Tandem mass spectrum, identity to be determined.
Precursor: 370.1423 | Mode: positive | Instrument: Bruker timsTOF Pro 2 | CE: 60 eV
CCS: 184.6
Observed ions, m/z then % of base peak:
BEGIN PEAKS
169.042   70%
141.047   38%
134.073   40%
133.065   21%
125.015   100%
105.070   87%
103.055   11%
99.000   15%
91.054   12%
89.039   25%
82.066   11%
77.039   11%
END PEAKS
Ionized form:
[M+H]+
Theoretical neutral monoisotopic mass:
369.1343
Q: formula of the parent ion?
C18H25ClNO5+
MS2 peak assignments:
169.042 C9H10ClO+, 141.047 C8H10Cl+, 133.065 C9H9O+, 125.015 C7H6Cl+, 105.070 C8H9+, 99.000 C5H4Cl+, 91.054 C7H7+, 89.039 C7H5+
Give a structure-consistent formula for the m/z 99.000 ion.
C5H4Cl+
Fragment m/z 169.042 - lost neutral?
C9H15NO4
Any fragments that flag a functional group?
125.015 = chlorobenzyl; 77.039 = phenyl
Formula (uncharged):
C18H24ClNO5
Ring/double-bond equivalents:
7
Which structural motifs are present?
carboxylic acid; amide; benzene ring; aryl chloride
Assigned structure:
Cc1ccc(Cl)c(OC(C)C(=O)N(CCC(=O)O)C2CCOCC2)c1
